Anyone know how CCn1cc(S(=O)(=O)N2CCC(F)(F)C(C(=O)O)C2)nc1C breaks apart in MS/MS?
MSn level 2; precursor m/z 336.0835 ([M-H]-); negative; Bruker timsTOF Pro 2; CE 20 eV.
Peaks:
(336.085,219) C12H16F2N3O4S-
(292.095,407) C11H16F2N3O2S-
(272.088,748) C11H15FN3O2S-
(252.082,213)
(244.056,1000) C9H11FN3O2S-
